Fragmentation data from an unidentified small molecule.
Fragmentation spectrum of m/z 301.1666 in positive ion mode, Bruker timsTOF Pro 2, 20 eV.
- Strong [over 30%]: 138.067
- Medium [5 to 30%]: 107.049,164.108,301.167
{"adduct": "[M+H]+", "fragments": "164.108 C10H14NO+, 138.067 C6H8N3O+, 107.049 C7H7O+", "formula": "C16H20N4O2", "groups": "phenol; urea; benzene ring; pyrazole", "smiles": "Cc1cc(NC(=O)N(Cc2cccc(O)c2)C2CC2)n(C)n1"}
